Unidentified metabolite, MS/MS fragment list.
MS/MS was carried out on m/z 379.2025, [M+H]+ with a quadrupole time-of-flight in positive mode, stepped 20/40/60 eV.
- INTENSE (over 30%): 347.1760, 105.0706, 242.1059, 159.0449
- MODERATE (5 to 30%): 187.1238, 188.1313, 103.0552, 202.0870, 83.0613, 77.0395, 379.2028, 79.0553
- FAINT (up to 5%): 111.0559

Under [M+H]+, neutral M equals 379.2025 - 1.0073 = 378.1952 Da.
Against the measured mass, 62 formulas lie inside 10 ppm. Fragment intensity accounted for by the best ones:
C16H26N8OS +0.5 ppm, 100%
C23H26N2O3 +2.3 ppm, 100%
C18H27ClN6O +4.6 ppm, 100%
Result: C23H26N2O3 (+2.3 ppm, RDBE 12). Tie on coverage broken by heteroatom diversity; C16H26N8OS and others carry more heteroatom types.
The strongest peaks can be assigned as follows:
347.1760 C22H23N2O2+, loss of methanol (CH4O)
242.1059 C14H14N2O2+, loss of C9H13O
202.0870 C12H12NO2+, loss of C11H15NO
188.1313 C12H16N2+, loss of C11H11O3
187.1238 C12H15N2+, loss of C11H12O3
159.0449 C10H7O2+, loss of C13H20N2O
105.0706 C8H9+, loss of C15H18N2O3
103.0552 C8H7+, loss of C15H20N2O3
83.0613 C4H7N2+, loss of C19H20O3
Here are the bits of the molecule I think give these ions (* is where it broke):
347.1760 *Cc1c(C(=O)N2CCN(Cc3cccc(C)c3)CC2)oc2ccccc12
188.1313 *N1CCN(Cc2cccc(C)c2)CC1
187.1238 *N1CCN(Cc2cccc(C)c2)CC1
159.0449 *c1oc2ccccc2c1COC
Taken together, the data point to COCc1c(C(=O)N2CCN(Cc3cccc(C)c3)CC2)oc2ccccc12 (C23H26N2O3).
